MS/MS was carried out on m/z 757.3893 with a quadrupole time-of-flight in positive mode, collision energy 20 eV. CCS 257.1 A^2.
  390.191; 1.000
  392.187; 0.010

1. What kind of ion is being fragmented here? [2M+Na]+
2. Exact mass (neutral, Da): 367.2008
3. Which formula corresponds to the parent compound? C20H25N5O2
4. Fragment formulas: 390.191 C20H25N5NaO2+
